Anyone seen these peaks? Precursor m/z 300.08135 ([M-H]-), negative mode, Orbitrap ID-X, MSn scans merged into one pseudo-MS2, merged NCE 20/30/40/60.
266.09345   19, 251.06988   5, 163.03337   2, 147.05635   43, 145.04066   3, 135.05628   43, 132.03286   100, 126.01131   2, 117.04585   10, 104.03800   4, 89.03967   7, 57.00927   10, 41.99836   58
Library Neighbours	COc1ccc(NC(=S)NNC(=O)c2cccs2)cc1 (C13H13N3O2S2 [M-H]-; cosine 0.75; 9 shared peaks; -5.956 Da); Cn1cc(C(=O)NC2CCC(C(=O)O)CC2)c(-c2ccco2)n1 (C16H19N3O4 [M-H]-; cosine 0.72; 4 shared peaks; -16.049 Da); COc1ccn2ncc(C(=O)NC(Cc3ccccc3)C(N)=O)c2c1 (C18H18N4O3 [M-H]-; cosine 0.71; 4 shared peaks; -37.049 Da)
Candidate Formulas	C15H15N3O2S (+0.4 ppm), C9H21Cl2N5S (-2.8 ppm), C9H18Cl2FN5O (+4.6 ppm); 20 CHNOPSFCl formulas within 5 ppm
Formula	C15H15N3O2S
Diagnostic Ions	41.99836 = cyanate
Groups	amide, methoxy, aniline nitrogen, benzene ring
Smiles	COc1ccccc1NC(=S)NNC(=O)c1ccccc1
